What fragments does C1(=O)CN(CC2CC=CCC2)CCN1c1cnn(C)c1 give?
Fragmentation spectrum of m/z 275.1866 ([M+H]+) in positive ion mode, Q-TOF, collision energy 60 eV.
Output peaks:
strong (>30%): 67.055 [C5H7+] 77.038 [C6H5+] 81.045 [C4H5N2+] 82.052 [C4H6N2+] 83.060 [C4H7N2+] 93.045 [C5H5N2+] 95.061 [C5H7N2+] 95.085 [C7H11+] 96.059 97.076 [C5H9N2+] 110.072 [C5H8N3+] 124.087 [C6H10N3+]
medium (5-30%): 80.050 [C5H6N+] 91.055 [C7H7+] 107.048 [C7H7O+] 108.055 [C5H6N3+]
CCS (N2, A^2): 172.1
